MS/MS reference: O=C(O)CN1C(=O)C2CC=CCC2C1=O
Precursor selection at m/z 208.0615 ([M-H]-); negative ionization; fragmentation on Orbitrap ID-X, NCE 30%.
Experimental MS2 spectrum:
41.9981 9 CNO-
84.0086 100 C3H2NO2-
134.0608 7 C8H8NO-
136.0764 4 C8H10NO-
146.0608 47 C9H8NO-
150.0557 3 C8H8NO2-
164.0713 68 C9H10NO2-
208.0613 2 C10H10NO4-
